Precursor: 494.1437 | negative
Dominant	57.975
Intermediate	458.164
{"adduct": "[M+Cl]-", "formula": "C22H26FN5O3S", "groups": "amide, benzene ring, piperidine, aryl fluoride", "smiles": "CC1CCN(C(=O)C2CCCN(C(=O)c3nnc(C(=O)Nc4ccc(F)cc4)s3)C2)CC1", "instrument": "Orbitrap ID-X", "collision_energy": "merged NCE 15/20/60"}
